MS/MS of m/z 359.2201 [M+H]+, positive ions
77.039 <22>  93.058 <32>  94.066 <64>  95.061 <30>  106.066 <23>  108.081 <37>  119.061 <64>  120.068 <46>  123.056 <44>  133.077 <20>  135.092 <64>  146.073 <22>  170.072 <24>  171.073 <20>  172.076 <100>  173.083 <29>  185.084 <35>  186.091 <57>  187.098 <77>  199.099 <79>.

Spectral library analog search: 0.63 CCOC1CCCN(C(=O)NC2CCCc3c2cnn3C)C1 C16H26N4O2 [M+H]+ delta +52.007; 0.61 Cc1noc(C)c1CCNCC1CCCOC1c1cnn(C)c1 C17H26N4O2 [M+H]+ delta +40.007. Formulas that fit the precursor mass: C23H31FS (-0.6 ppm), C18H26N6O2 (+3.1 ppm), C10H30N8O4S (+4.9 ppm), C12H31FN6O3S (-9.5 ppm); 40 CHNOPSFCl formulas within 10 ppm. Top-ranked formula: C18H26N6O2. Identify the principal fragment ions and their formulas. 199.099 C11H11N4+; 187.098 C10H11N4+; 135.092 C8H11N2+; 120.068 C7H8N2+; 119.061 C7H7N2+. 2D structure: Cn1cc(CN2CCC(O)C2)c(C(=O)NCc2c(C3CC3)cnn2C)n1. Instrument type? Bruker timsTOF Pro 2. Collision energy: 60 eV. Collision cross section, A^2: 188.9.
